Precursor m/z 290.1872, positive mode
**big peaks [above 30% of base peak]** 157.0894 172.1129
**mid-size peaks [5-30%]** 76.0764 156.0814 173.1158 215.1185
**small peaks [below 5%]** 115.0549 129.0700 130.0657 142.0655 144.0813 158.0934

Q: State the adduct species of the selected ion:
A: [M+H]+
Q: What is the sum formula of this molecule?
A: C16H23N3O2
Q: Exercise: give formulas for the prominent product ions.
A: 215.1185 C13H15N2O+, 172.1129 C12H14N+, 157.0894 C11H11N+
Q: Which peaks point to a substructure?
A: 130.0657 = indolylmethyl (quinolinium)
Q: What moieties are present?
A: alcohol, urea, benzene ring, indole
Q: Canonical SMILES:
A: c1(CCNC(=O)NCC(C)O)cn(C)c2cc(C)ccc12
Q: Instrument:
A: Bruker timsTOF Pro 2
Q: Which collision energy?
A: 20/40/60 eV combined
Q: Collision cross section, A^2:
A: 162.8
